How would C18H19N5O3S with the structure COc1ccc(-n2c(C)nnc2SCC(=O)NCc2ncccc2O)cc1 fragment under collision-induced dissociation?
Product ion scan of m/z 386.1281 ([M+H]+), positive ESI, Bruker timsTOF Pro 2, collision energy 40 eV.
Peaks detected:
strong (>30%): 165.0662 262.0649
medium (5-30%): 69.0455 108.0449 123.0557 165.0251 222.0704 234.0699
weak (<5%): 96.0447 125.0713 147.0557 190.0984 220.0544
CCS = 192.8
